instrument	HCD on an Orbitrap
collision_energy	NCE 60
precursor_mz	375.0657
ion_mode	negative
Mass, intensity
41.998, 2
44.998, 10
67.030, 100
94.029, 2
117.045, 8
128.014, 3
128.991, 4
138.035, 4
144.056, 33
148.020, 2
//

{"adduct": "[M+HCOO]-", "formula": "C16H12ClFN4O", "smiles": "O=C(NCc1ccc(F)c(Cl)c1)c1ccc(-n2cccn2)nc1"}
